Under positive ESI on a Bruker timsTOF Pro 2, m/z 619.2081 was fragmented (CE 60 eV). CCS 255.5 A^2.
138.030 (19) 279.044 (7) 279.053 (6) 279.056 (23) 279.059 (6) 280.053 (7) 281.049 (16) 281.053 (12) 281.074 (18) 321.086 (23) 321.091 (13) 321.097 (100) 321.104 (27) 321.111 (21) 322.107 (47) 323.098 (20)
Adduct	[2M+Na]+
Formula	C14H19ClN2O3
